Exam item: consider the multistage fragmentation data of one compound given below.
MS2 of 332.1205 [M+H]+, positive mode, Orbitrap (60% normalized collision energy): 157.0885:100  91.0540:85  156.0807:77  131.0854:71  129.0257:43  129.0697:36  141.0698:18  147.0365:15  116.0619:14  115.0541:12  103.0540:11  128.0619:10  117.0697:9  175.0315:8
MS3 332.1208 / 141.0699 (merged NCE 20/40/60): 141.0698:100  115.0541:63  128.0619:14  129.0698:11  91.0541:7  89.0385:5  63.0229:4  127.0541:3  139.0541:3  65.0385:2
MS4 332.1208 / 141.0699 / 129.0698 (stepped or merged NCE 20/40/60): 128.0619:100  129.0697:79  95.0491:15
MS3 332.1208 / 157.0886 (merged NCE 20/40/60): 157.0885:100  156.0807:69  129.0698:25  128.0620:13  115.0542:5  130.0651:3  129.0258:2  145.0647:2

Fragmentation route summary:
C17H16F2N3O2+, minus C6H7F2N3O2 gives C11H9+, minus C gives C10H9+
C17H16F2N3O2+, minus C6H5F2N2O2 gives C11H11N+
{"formula": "C17H15F2N3O2", "smiles": "O1Cc2ccccc2C12CCN(C(=O)c1cc(C(F)F)ncn1)C2"}
